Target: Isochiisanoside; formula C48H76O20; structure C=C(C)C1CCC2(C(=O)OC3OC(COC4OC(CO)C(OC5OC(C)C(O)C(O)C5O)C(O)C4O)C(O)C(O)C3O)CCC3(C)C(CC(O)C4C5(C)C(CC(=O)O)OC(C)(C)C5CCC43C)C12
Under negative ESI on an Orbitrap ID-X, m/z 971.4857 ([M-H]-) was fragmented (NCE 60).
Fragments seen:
strong (>30%): 57.0342 [C3H5O-] 457.3321 [C29H45O4-] 501.3223 [C30H45O6-]
medium (5-30%): 59.0134 [C2H3O2-] 71.0134 [C3H3O2-] 73.0291 [C3H5O2-] 85.0290 [C4H5O2-] 101.0240 [C4H5O3-] 177.1280 329.2479 397.3113 399.2907
